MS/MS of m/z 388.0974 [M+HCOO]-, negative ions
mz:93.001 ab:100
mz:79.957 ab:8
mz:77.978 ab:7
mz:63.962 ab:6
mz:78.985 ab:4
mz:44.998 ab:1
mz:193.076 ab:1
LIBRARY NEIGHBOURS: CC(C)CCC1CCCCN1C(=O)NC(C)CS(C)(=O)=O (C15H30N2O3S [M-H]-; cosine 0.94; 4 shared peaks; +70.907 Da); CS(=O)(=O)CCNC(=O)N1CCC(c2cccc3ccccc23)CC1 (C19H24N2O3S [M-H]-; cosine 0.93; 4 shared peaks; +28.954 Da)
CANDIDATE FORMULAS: C17H17N3O3S (+0.4 ppm), C20H13F4N (+2.3 ppm), C11H18N7O2PS (+3.4 ppm), C10H11F6N7 (+3.5 ppm); 40 CHNOPSFCl formulas within 5 ppm
FORMULA: C17H17N3O3S
FRAGMENTS: 93.001 C2H5O2S-, 79.957 O3S-, 78.985 CH3O2S-, 77.978 CH2O2S-, 63.962 O2S-
GROUPS: amide, sulfone, benzene ring, imidazole
SMILES: CS(=O)(=O)CC(=O)NCc1ccc(-n2cnc3ccccc32)cc1
INSTRUMENT: Orbitrap ID-X
COLLISION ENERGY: NCE 60%
